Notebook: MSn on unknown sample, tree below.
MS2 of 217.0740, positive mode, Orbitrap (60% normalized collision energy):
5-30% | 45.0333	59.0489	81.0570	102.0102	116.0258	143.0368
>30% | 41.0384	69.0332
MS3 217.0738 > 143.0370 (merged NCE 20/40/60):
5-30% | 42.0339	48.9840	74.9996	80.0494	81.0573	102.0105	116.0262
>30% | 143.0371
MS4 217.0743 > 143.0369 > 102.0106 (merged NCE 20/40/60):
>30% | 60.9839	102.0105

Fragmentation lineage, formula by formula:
C9H14ClN2O2+ -(C3H6O2)-> C6H8ClN2+ -(C2H3N)-> C4H5ClN+
Precursor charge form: [M+H]+. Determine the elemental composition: C9H13ClN2O2. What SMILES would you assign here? C(C(C)C(=O)O)n1nc(C)c(Cl)c1C. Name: 3-(4-chloro-3,5-dimethyl-1H-pyrazol-1-yl)-2-methylpropanoic acid.
